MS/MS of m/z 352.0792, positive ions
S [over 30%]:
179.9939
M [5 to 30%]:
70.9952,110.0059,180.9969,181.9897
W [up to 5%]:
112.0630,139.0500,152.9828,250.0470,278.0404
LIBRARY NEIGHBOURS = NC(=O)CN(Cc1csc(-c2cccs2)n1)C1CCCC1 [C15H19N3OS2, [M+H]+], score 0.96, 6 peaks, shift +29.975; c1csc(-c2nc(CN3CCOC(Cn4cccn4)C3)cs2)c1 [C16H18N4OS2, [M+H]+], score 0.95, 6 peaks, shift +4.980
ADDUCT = [M+H]+
CANDIDATE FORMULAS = C15H17N3O3S2 (+2.3 ppm), C9H19F2N3O5S2 (-4.3 ppm), C15H9F4N5O (-6.8 ppm), C17H13ClF3N3 (-8.8 ppm); 108 CHNOPSFCl formulas within 10 ppm
FORMULA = C15H17N3O3S2
FRAGMENTS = 179.9939 C8H6NS2+, 110.0059 C5H4NS+
SMILES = s1ccc(-c2nc(CN3CCNC(=O)C3CC(=O)OC)cs2)c1
NAME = methyl 2-(3-oxo-1-{[2-(thiophen-3-yl)-1,3-thiazol-4-yl]methyl}piperazin-2-yl)acetate
INSTRUMENT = Bruker timsTOF Pro 2
COLLISION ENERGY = 40 eV
CCS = 176.9
